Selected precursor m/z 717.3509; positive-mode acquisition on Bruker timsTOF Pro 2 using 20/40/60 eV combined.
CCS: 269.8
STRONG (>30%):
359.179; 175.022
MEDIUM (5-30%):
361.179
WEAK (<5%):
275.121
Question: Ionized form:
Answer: [2M+H]+
Question: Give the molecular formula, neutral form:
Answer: C20H26N2O2S
Question: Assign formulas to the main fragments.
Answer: 175.022 C10H7OS+
Question: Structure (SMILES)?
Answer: Cc1ccc2sc(C(=O)N3CCN(C4CCOCC4)CC3C)cc2c1
